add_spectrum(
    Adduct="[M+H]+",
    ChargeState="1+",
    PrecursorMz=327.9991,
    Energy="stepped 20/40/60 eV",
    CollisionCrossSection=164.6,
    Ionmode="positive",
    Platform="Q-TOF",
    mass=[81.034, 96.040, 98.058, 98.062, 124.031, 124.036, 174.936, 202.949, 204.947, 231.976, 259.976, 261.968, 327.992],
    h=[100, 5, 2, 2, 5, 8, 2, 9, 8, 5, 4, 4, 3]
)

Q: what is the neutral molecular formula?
C13H11BrFNO3
Canonical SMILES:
O=C(COc1ccc(Br)cc1F)NCc1ccco1
